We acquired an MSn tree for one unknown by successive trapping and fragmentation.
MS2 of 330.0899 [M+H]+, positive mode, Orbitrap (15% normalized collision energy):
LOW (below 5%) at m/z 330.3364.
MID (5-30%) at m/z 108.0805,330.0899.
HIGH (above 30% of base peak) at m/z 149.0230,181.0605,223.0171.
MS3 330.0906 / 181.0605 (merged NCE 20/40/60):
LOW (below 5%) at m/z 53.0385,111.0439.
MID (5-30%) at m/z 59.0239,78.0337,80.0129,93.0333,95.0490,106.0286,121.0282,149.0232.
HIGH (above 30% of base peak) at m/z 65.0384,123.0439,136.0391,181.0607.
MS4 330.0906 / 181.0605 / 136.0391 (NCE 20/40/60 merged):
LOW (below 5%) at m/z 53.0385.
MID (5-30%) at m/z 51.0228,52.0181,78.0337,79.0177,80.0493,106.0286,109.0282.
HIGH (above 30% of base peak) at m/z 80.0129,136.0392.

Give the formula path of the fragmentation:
C16H16N3O3S+, minus C8H7NS gives C8H9N2O3+, minus CH3NO gives C7H6NO2+
Formula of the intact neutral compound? C16H15N3O3S
In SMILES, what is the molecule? Cc1cccc(NC(=S)NNC(=O)c2ccc3c(c2)OCO3)c1
